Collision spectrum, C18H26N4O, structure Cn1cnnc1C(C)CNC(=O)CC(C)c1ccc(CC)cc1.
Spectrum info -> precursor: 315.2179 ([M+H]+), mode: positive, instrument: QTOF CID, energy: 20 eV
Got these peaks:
112.088[2] "C5H10N3+"
124.088[5] "C6H10N3+"
141.114[100] "C6H13N4+"
297.209[7] "C18H25N4+"
315.219[62] "C18H27N4O+"
CCS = 173.2
